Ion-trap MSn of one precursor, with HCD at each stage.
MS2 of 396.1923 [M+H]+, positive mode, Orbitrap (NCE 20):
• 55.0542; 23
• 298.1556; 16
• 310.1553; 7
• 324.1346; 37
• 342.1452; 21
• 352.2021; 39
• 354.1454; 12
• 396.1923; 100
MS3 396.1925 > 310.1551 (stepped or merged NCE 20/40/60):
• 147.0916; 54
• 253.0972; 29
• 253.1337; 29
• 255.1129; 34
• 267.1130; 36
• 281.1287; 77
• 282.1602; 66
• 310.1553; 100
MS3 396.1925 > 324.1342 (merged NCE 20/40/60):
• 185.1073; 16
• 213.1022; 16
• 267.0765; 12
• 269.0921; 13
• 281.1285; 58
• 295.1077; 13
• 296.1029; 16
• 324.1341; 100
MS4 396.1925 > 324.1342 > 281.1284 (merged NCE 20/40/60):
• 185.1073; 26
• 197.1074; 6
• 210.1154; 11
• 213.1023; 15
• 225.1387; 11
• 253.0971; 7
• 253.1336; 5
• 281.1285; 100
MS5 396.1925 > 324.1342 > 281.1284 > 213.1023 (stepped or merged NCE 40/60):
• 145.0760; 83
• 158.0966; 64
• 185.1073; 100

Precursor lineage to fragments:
C22H26N3O4+ -(C4H6O2)-> C18H20N3O2+
C22H26N3O4+ -(C4H8O)-> C18H18N3O3+ -(CHNO)-> C17H17N2O2+
{"formula": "C22H25N3O4", "smiles": "O=C1Nc2nc(-c3c(O)cccc3OCC3CC3)cc(C3CCCNC3)c2CO1"}
